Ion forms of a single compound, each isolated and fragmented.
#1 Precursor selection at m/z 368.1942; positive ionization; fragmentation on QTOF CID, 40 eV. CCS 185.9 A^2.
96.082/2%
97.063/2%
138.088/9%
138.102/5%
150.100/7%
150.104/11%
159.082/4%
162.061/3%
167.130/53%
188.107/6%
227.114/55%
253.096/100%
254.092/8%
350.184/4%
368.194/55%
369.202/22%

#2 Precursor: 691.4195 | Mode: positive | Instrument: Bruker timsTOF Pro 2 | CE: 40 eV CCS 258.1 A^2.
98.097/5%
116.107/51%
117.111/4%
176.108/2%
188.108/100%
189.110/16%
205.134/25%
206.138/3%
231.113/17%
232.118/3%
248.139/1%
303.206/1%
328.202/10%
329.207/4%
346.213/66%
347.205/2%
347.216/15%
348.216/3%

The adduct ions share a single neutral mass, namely 345.2050 from 368.1942 as [M+Na]+; 345.2061 from 691.4195 as [2M+H]+.
formula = C19H27N3O3
fragments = from the [2M+H]+ precursor, 346.213 C19H28N3O3+, 231.113 C13H15N2O2+, 205.134 C12H17N2O+, 188.108 C12H14NO+, 116.107 C6H14NO+
smiles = O=C(NCc1ccc(N2CCCCC2=O)cc1)NC1CCCCC1O
